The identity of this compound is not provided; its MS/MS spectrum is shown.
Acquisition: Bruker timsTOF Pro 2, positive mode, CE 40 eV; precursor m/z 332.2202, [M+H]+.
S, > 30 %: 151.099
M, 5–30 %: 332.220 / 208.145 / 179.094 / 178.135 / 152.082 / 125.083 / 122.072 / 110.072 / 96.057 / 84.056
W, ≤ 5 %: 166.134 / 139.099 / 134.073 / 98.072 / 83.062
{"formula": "C16H25N7O", "smiles": "Cc1c(NC(=O)C2Cn3c(C)nnc3CN2C)cnn1CC(C)C"}
